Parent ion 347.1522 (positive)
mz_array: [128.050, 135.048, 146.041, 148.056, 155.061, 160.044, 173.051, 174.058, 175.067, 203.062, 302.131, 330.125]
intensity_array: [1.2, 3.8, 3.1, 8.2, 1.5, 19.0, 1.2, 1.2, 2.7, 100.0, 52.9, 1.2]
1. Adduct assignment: [M+H]+
2. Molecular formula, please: C17H19FN4O3
3. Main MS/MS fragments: 302.131 C16H17FN3O2+; 203.062 C11H8FN2O+; 160.044 C9H5FN2+; 146.041 C9H5FN+
4. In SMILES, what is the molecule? COC1CC(C(N)=O)N(C(=O)c2ccn(-c3ccc(F)cc3C)n2)C1
5. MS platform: Bruker timsTOF Pro 2
6. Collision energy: stepped 20/40/60 eV
7. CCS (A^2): 180.4
